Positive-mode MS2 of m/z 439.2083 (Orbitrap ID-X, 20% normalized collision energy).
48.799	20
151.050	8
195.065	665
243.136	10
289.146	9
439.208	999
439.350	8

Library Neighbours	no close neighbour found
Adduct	[M+H]+
Neutral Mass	438.2016
Candidate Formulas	C22H26N6O4 (-1.2 ppm), C25H30F4S (+1.3 ppm), C21H39ClO3S2 (-4.3 ppm); 80 CHNOPSFCl formulas within 5 ppm
Formula	C22H26N6O4
Fragments	195.065 C10H11O4+
Smiles	COc1cc(C(=O)N2CC3CN(c4ncnc5c4ncn5C)CC3C2)cc(OC)c1OC
